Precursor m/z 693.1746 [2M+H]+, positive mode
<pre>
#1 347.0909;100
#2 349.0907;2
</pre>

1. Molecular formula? C16H15ClN4O3
2. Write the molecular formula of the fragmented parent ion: C32H31Cl2N8O6+
3. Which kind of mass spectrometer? Bruker timsTOF Pro 2
4. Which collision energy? 20 eV
5. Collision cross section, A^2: 238.7
